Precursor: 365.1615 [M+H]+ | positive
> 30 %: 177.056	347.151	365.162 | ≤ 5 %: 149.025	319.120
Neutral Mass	364.1535
Candidate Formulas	C20H20N4O3 (+1.9 ppm), C10H26FN4O7P (+5.2 ppm), C12H21FN6O6 (+9.8 ppm); 84 CHNOPSFCl formulas within 10 ppm
Formula	C20H20N4O3
Fragments	347.151 C20H19N4O2+; 177.056 C10H9O3+; 149.025 C8H5O3+
Neutral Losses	H2O (water) to 347.151
Smiles	N(C(=O)c1ccc(C(=O)OCC)cc1)c1ccccc1-c1nc(CC)n[nH]1
Name	ethyl 4-{[2-(3-ethyl-1H-1,2,4-triazol-5-yl)phenyl]carbamoyl}benzoate
Instrument	Bruker timsTOF Pro 2
Collision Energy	20 eV
Ccs	194.9
